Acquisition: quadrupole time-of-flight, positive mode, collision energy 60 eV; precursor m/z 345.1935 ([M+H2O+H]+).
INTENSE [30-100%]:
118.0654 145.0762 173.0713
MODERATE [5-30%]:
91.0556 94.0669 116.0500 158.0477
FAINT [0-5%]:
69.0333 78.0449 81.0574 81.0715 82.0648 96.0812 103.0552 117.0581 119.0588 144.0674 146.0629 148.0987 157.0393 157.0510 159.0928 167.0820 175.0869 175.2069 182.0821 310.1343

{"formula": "C18H22N4O2", "precursor_ion": "C18H25N4O3+", "fragments": "173.0713 C10H9N2O+; 158.0477 C9H6N2O+; 145.0762 C9H9N2+; 118.0654 C8H8N+; 116.0500 C8H6N+; 96.0812 C6H10N+; 94.0669 C6H8N+; 91.0556 C7H7+", "smiles": "N#Cc1cccc(CCNC(=O)N2CCCC2C(=O)NC2CC2)c1"}
